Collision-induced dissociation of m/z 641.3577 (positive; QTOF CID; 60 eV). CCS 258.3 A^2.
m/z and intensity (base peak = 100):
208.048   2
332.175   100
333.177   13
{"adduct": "[2M+Na]+", "formula": "C19H23N3O", "smiles": "CC(C)C1N(C(=O)c2cccc3nccnc23)CC12CCCC2"}
